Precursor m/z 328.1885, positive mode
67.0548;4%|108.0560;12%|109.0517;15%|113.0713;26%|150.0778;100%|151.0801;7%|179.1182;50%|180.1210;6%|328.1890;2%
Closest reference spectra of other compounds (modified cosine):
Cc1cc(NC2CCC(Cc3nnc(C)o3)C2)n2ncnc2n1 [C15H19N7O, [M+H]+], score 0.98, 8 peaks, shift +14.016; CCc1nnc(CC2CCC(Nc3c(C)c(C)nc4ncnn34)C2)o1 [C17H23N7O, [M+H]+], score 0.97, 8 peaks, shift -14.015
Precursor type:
[M+H]+
Mass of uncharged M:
327.1808
Which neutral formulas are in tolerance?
C13H30NO6P (+0.5 ppm), C13H30FN3OS2 (-0.6 ppm), C16H21N7O (+1.4 ppm), C18H30ClNS (+7.6 ppm), C13H31ClN3O2P (-9.2 ppm); 31 CHNOPSFCl formulas within 10 ppm
Which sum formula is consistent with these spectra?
C16H21N7O
Identify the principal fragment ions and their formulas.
179.1182 C10H15N2O+; 150.0778 C6H8N5+; 113.0713 C5H9N2O+; 67.0548 C5H7+
Compound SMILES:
Cc1cc(NC2CCC(Cc3nnc(CC)o3)C2)n2ncnc2n1
Instrument:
Bruker timsTOF Pro 2
Collision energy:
40 eV
Collision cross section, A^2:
179.3
